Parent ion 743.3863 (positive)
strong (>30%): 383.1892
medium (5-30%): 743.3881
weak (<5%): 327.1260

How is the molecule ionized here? [2M+Na]+
Exact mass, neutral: 360.1984
Proposed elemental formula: C19H28N4OS
Proposed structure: CCC(C)(NC(=O)c1cc(C2CC2)n(C(C)(C)C)n1)c1nc(C)cs1
Instrument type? Bruker timsTOF Pro 2
CE: stepped 20/40/60 eV
Collision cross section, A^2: 287.2
